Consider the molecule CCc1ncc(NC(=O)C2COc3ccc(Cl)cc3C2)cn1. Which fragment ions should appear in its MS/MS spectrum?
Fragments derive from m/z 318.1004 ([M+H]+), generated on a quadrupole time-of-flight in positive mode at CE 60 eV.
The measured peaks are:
mz,intensity,formula
124.0876,100,C6H10N3+
109.0641,30,
103.0548,27,C8H7+
97.0767,25,
82.0532,17,
150.0667,12,C7H8N3O+
107.0611,11,C6H7N2+
132.0574,10,
95.0612,9,C5H7N2+
135.0433,9,
77.0393,9,C6H5+
125.0714,9,
139.0313,8,C8H8Cl+
178.0981,8,C9H12N3O+
131.0497,7,C9H7O+
122.0720,7,C6H8N3+
69.0455,5,
96.0562,4,C4H6N3+
80.0503,4,
81.0455,4,C4H5N2+
CCS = 178.7
